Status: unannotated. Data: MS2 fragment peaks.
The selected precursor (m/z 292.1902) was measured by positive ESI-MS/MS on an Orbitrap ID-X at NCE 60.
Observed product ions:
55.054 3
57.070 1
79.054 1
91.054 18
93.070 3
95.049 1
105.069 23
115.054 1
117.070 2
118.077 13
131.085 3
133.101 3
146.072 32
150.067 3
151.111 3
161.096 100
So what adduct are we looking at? [M+H]+. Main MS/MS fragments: 161.096 C11H13O+, 146.072 C10H10O+, 118.077 C9H10+. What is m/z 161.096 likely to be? C11H13O+. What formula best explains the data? C17H25NO3. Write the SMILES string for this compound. c1(C(C)(C)C)ccc(C(=O)NC(CC(C)C)C(=O)O)cc1.
